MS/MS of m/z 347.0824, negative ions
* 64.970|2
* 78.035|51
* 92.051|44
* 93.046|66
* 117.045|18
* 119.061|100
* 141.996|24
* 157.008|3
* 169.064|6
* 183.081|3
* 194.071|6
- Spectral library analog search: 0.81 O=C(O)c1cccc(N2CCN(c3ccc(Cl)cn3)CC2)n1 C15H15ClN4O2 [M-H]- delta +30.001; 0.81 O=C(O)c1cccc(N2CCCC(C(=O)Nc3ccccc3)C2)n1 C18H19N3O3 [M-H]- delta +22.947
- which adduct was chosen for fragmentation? [M-H]-
- Empirical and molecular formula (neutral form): C15H16N4O4S
- Precursor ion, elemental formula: C15H15N4O4S-
- Molecular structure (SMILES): O=C(O)c1cccc(N2CCN(S(=O)(=O)c3cccnc3)CC2)n1
- Instrument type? Bruker timsTOF Pro 2
- Which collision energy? 60 eV
- CCS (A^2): 173.0
